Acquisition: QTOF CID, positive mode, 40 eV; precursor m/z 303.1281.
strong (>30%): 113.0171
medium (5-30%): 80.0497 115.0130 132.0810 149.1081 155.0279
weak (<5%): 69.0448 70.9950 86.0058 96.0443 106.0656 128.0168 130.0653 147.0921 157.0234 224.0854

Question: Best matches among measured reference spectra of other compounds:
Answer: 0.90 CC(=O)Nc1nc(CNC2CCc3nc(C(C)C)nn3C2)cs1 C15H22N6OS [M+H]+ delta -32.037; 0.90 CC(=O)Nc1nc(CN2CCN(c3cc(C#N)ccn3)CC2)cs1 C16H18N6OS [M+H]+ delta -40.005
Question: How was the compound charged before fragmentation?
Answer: [M+H]+
Question: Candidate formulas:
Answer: C15H18N4OS (+2.3 ppm), C14H20ClFN2O2 (+3.6 ppm), C14H23ClN2OS (-3.8 ppm), C12H16F2N4O3 (+5.9 ppm); 40 CHNOPSFCl formulas within 10 ppm
Question: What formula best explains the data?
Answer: C15H18N4OS
Question: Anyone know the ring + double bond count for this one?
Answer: 9
Question: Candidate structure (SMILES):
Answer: CC(=O)Nc1nc(CN2CCCC2c2cccnc2)cs1
